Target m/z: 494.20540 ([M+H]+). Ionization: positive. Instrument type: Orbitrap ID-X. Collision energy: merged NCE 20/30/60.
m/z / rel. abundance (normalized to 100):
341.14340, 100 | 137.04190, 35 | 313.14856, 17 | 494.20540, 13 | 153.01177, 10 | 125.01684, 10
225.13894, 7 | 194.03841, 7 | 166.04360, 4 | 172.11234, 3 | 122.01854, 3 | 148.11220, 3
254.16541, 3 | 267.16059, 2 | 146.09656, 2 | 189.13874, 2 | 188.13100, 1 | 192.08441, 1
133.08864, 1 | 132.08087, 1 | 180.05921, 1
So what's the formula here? C26H31N5OS2. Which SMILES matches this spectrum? CSc1ccc(CNC(=O)CSc2nccc(N3CCN(c4cc(C)ccc4C)CC3)n2)cc1.
